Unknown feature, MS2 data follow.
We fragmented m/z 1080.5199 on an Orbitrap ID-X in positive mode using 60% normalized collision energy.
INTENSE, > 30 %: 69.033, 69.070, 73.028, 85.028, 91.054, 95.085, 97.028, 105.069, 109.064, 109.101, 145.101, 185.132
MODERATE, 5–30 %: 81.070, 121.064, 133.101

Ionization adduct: [M+NH4]+. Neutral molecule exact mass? 1062.4883. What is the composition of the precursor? C50H82NO24+. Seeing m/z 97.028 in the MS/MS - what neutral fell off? C45H77NO22. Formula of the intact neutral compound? C50H78O24. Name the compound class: Steroids and steroid derivatives / Steroidal glycosides. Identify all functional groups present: ketone; alcohol; glycoside; steroid-type tetracycle. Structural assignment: CC1CCC2(OC1)OC1CC3C4CCC5CC(OC6OC(CO)C(OC7OC(CO)C(O)C(OC8OCC(O)C(O)C8O)C7OC7OC(CO)C(O)C(O)C7O)C(O)C6O)C(O)CC5(C)C4=CC(=O)C3(C)C1C2C.
